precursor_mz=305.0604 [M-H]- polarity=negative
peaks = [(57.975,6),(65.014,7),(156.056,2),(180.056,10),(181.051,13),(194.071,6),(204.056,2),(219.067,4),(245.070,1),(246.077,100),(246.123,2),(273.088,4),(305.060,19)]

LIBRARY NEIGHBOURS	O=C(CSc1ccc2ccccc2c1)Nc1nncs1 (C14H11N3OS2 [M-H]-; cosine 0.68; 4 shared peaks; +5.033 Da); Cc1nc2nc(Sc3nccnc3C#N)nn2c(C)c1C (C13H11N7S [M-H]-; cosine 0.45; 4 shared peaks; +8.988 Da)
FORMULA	C15H10N6S
RDBE	14
SMILES	Cc1cc(Sc2ncn[nH]2)n2c(nc3ccccc32)c1C#N
INSTRUMENT	Orbitrap ID-X
COLLISION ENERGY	NCE 20/30/60 merged
